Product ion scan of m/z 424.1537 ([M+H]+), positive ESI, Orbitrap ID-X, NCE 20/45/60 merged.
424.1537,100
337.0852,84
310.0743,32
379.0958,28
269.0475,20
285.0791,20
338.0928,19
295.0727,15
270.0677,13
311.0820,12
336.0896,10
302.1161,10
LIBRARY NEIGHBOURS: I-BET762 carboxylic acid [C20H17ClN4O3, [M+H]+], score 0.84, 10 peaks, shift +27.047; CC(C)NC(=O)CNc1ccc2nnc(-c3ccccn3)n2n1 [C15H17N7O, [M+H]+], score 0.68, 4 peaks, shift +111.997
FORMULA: C22H22ClN5O2
FRAGMENTS: 379.0958 C20H16ClN4O2+; 337.0852 C18H14ClN4O+; 310.0743 C17H13ClN3O+; 285.0791 C16H14ClN2O+; 270.0677 C16H13ClNO+
CLASS: 1,4-benzodiazepines
GROUPS: amide, methoxy, benzene ring, aryl chloride
SMILES: C(C)NC(=O)CC1N=C(c2ccc(Cl)cc2)c2cc(OC)ccc2-n2c(C)nnc21
